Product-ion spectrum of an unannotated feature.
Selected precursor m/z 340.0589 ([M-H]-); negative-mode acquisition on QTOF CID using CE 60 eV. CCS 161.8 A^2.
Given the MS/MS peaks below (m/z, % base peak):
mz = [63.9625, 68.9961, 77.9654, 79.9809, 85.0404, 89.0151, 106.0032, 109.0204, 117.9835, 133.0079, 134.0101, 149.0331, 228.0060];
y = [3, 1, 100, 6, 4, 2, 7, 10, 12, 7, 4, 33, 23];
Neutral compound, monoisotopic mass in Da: 341.0657
Formula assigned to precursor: C11H13F3N3O4S-
The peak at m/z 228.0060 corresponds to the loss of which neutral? C6H8O2
Give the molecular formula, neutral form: C11H14F3N3O4S
Contained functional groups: carboxylic acid; sulfonamide; pyrazole; trifluoromethyl
What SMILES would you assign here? Cn1cc(S(=O)(=O)NC2CCC(C(=O)O)C2)c(C(F)(F)F)n1
